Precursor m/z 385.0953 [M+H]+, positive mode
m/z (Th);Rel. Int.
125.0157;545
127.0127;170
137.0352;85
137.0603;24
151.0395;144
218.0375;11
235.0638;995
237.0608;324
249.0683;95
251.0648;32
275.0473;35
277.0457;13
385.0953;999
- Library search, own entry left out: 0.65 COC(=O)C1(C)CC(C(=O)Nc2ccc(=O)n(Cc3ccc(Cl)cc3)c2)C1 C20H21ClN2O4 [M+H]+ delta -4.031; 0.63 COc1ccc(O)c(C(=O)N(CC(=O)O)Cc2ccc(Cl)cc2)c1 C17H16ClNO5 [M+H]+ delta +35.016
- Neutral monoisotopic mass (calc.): 384.0877
- Elemental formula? C20H17ClN2O4
- Determine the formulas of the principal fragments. 235.0638 C12H12ClN2O+; 151.0395 C8H7O3+; 137.0352 C6H5N2O2+; 125.0157 C7H6Cl+
- Any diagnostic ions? 125.0157 = chlorobenzyl
- Annotated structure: COc1ccc(C(=O)Nc2ccc(=O)n(Cc3ccccc3Cl)c2)c(O)c1
- Instrument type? Bruker timsTOF Pro 2
- Collision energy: 20 eV
- Collision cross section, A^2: 192.0
